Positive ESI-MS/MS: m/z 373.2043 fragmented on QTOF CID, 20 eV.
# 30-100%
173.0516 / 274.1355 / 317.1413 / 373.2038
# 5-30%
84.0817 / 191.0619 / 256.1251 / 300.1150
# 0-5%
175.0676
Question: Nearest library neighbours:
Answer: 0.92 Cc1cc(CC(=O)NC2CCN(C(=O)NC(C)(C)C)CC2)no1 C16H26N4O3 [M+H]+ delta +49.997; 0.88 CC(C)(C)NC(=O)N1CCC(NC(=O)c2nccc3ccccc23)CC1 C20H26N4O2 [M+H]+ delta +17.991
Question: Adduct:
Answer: [M+H]+
Question: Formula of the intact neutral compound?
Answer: C20H25FN4O2
Question: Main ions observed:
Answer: 317.1413 C16H18FN4O2+, 300.1150 C16H15FN3O2+, 274.1355 C15H17FN3O+, 256.1251 C15H15FN3+, 191.0619 C10H8FN2O+, 175.0676 C10H8FN2+, 173.0516 C10H6FN2+, 84.0817 C5H10N+
Question: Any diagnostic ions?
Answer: 84.0817 = tetrahydropyridinium (piperidine type)
Question: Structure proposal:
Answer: CC(C)(C)NC(=O)N1CCC(NC(=O)c2cc(F)cc3cccnc23)CC1
Question: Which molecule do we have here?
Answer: N-[1-(tert-butylcarbamoyl)piperidin-4-yl]-6-fluoroquinoline-8-carboxamide
